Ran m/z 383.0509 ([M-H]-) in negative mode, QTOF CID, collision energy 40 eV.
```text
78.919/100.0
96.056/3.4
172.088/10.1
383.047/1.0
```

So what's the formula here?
C18H17BrN4O
Single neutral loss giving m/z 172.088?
C8H6BrNO
Structure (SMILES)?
Cc1ccc(NC(=O)c2ccc(-n3nc(C)nc3C)cc2)c(Br)c1
